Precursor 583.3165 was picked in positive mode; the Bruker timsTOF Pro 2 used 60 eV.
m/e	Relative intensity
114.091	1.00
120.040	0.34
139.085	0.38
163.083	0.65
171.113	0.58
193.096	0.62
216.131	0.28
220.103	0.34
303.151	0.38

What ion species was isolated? [2M+Na]+
Formula: C12H20N6O2
Groups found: amide, methoxy, tertiary amine, pyrrolidine
Putative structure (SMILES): COCC1(C(N)=O)CCCN1Cc1nnnn1C1CC1
